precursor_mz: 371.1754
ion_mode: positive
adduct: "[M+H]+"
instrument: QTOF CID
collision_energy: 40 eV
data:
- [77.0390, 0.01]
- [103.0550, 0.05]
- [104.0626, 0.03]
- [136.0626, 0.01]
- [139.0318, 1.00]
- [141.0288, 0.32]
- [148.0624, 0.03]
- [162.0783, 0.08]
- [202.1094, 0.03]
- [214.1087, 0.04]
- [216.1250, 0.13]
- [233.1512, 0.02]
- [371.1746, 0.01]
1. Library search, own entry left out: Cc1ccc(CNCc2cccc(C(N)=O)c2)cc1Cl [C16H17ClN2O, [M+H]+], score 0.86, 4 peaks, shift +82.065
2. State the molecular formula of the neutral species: C19H23ClN6
3. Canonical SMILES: Cc1ccc(CNCC2CCCN(c3nccn4cnnc34)C2)c(Cl)c1
